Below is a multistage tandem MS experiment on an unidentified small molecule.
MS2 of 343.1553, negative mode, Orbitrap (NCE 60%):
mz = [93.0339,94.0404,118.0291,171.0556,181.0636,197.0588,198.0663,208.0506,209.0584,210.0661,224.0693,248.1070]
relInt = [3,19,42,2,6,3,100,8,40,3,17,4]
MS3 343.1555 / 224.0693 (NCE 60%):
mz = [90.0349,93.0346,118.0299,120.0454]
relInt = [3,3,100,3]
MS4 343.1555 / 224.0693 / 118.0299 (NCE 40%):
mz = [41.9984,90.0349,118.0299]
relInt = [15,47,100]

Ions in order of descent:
C21H19N4O-, minus C9H11 gives C12H8N4O-
Question: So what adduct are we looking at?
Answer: [M-H]-
Question: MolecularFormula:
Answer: C21H20N4O
Question: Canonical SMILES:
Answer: CCc1cccc(C)c1Nc1c(-c2ccccc2O)nc2cnccn12
